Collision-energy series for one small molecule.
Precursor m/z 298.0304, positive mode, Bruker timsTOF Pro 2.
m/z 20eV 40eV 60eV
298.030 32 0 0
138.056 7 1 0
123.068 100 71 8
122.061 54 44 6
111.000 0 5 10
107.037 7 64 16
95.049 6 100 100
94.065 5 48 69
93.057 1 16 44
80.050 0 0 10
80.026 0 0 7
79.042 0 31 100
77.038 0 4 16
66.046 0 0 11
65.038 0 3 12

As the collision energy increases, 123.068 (C7H9NO+) gives way to 95.049 (C6H7O+) as the dominant ion.
{"adduct": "[M+H]+", "formula": "C13H12ClNO3S", "smiles": "COc1cccc(NS(=O)(=O)c2cccc(Cl)c2)c1"}
